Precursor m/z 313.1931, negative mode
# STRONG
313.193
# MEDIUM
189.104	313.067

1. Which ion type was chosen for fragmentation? [M-H]-
2. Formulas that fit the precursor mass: C11H28ClFN6O (+2.1 ppm), C9H27FN8OS (-2.8 ppm), C19H26N2O2 (+3.0 ppm); 12 CHNOPSFCl formulas within 5 ppm
3. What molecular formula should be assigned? C19H26N2O2
4. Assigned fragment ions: 189.104 C11H13N2O-
5. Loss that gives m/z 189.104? C8H12O
6. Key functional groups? amide; lactam; benzene ring
7. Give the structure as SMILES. O=C(CC1CCCCC1)NCC1CC(=O)N(c2ccccc2)C1
8. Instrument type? Orbitrap ID-X
9. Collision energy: NCE 20%
